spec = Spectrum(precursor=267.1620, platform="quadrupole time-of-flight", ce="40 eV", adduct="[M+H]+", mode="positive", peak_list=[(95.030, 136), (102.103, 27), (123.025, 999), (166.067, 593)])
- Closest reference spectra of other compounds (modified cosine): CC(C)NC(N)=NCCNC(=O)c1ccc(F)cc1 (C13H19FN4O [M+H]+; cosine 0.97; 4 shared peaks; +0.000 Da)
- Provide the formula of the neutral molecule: C13H19FN4O
- Identify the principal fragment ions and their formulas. 166.067 C9H9FNO+; 123.025 C7H4FO+; 95.030 C6H4F+
- Fragment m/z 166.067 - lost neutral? C4H11N3
- What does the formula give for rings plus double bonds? 6
- Suggested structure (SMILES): c1cc(C(=O)NCCN=C(N)NCCC)ccc1F
